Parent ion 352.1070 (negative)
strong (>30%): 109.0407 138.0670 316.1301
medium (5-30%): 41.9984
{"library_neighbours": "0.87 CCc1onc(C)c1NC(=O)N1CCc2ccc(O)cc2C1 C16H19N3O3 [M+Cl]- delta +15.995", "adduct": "[M+Cl]-", "neutral_mass": "317.1376", "candidate_formulas": "C16H19N3O4 (+0.1 ppm), C12H23F3NO3P (+2.6 ppm), C10H20N7O3P (+3.4 ppm), C17H20FN3S (+4.4 ppm), C19H18F3N (-4.8 ppm); 21 CHNOPSFCl formulas within 5 ppm", "formula": "C16H19N3O4", "neutral_losses": "ClH (hydrogen chloride) to 316.1301", "diagnostic_ions": "41.9984 = cyanate", "smiles": "COc1ccc(CC(=O)NCc2nc(=O)cc(C)[nH]2)cc1OC", "instrument": "Orbitrap ID-X, MSn scans merged into one pseudo-MS2", "collision_energy": "stepped or merged NCE 15/20/40/60"}
